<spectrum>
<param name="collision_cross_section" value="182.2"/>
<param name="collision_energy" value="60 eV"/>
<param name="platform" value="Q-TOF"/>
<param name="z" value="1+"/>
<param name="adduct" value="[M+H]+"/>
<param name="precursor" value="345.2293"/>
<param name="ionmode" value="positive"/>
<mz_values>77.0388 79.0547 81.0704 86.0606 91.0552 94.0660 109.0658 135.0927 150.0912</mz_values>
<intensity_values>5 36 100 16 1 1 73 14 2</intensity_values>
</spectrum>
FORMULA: C19H28N4O2
SMILES: Cn1nc(CNC(=O)C2CCCCC2N2CCCC2=O)cc1C1CC1
